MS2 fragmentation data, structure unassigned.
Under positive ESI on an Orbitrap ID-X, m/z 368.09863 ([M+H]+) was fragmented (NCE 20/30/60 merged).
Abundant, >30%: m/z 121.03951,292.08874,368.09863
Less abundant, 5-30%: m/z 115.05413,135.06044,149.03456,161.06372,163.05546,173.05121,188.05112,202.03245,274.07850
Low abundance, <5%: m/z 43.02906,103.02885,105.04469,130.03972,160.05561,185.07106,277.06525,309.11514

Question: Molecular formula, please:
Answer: C18H14FN5OS
Question: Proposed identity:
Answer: Atabecestat
Question: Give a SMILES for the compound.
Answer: c1(C2(C)C=CSC(N)=N2)cc(NC(=O)c2ccc(C#N)cn2)ccc1F
